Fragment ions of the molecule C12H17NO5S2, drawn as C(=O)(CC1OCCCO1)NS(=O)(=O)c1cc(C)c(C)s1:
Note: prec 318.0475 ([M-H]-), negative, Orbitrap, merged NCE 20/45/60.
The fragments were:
MAJOR: 318.0473
MODERATE: 189.9998 41.9981 77.9651 111.0271
MINOR: 127.0218 174.9888 43.0185 241.9946 41.0028
